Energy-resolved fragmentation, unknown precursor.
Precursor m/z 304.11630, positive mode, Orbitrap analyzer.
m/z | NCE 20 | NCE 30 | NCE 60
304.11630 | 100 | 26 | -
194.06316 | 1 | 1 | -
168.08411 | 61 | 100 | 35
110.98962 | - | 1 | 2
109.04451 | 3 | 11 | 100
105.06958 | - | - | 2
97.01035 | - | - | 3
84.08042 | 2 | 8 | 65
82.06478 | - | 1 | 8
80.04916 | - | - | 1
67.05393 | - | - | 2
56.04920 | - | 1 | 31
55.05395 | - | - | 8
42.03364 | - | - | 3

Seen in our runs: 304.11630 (C17H19FNOS+) tops the low-energy scan, 109.04451 (C7H6F+) tops the high-energy scan.
Adduct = [M+H]+
Fragments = 168.08411 C9H14NS+, 109.04451 C7H6F+, 84.08042 C5H10N+, 56.04920 C3H6N+
Formula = C17H18FNOS
Smiles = C1CN(C(=O)Cc2ccc(F)cc2)CCC1c1ccsc1
